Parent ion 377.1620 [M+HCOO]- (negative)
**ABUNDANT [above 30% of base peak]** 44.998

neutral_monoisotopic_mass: 332.1637. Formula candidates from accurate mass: C20H20N4O (+0.3 ppm), C16H25FO6 (+0.8 ppm), C13H26F2O7 (-2.6 ppm), C11H26ClFN4O4 (+3.4 ppm); 23 CHNOPSFCl formulas within 5 ppm. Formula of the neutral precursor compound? C20H20N4O. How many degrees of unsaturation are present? 13. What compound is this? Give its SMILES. Cn1cc(C(=O)NCCc2nc3ccccc3n2C)c2ccccc21. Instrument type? Orbitrap ID-X. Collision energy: NCE 20%.
